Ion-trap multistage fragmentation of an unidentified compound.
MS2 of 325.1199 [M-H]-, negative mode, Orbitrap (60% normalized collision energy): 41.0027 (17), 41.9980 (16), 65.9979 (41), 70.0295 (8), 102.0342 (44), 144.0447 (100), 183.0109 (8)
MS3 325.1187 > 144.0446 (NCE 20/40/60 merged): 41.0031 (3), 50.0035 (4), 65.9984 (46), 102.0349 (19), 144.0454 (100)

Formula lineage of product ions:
C18H17N2O4- -(C9H11NO3)-> C9H6NO-
1. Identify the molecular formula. C18H18N2O4
2. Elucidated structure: CC(O)(CNC(=O)c1cc(-c2ccccc2)on1)Cc1ccco1
